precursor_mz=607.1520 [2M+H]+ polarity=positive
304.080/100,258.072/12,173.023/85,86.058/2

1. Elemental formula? C13H12F3NO4
2. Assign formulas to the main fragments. 173.023 C10H5O3+
3. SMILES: OC(=O)C1CN(C(=O)c2cccc(C(F)(F)F)c2)CCO1
4. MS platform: Bruker timsTOF Pro 2
5. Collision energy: stepped 20/40/60 eV
6. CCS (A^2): 218.6
